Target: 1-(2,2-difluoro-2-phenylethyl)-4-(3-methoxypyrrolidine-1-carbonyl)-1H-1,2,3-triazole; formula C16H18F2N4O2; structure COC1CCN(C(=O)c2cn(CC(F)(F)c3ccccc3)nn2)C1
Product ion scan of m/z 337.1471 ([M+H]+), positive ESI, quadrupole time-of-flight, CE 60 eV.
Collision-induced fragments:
91.055 999 C7H7+
100.040 93 C4H6NO2+
101.039 104
103.055 148
109.046 120
115.055 789
116.049 73
117.057 66
122.053 115
127.037 69 C7H5F2+
133.045 202
140.050 117
142.065 117
145.045 82
148.057 111
170.062 176
Collision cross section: 256.1
